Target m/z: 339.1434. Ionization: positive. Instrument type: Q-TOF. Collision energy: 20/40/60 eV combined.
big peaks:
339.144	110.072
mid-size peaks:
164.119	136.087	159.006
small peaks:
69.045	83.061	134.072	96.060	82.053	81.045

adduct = [M+H]+
precursor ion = C16H18F3N4O+
fragments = 164.119 C9H14N3+; 159.006 C7H2F3O+; 136.087 C7H10N3+; 110.072 C5H8N3+
formula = C16H17F3N4O
groups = amide; aniline nitrogen; benzene ring; piperidine; imidazole; aryl fluoride
smiles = Cn1ccnc1N1CCC(NC(=O)c2c(F)ccc(F)c2F)CC1
